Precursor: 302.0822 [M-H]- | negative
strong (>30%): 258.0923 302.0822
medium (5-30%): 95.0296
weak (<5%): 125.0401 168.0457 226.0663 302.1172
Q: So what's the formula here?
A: C16H14FNO4
Q: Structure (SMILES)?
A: COc1ccc(F)cc1C(=O)NCc1ccc(C(=O)O)cc1
Q: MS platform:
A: Orbitrap ID-X
Q: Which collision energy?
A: NCE 20
